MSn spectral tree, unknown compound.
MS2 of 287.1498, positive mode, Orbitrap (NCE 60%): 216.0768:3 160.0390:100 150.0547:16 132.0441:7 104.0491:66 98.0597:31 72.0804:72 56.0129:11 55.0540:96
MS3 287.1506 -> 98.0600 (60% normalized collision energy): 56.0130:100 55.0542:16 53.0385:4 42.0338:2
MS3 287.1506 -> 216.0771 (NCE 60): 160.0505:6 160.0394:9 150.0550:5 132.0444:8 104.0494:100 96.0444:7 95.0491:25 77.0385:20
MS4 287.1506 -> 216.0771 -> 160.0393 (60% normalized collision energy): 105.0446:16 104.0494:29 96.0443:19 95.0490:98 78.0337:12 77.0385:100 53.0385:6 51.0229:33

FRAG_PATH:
C15H19N4O2+ -(C10H11N3O)-> C5H8NO+
C15H19N4O2+ -(C4H9N)-> C11H10N3O2+ -(C2H4N2)-> C9H6NO2+
Which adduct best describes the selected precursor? [M+H]+. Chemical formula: C15H18N4O2. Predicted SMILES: Cc1noc(-c2ccc(C)c(NC(=O)N3CCCC3)c2)n1.
